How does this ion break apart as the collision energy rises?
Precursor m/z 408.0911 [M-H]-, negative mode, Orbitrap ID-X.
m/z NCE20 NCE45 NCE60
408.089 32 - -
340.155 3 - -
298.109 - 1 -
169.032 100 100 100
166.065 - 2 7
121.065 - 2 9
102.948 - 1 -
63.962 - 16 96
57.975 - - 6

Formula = C22H19NO5S
Smiles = CCc1ccc(S(=O)(=O)Nc2cc3c(C(=O)O)c(C)oc3c3ccccc23)cc1
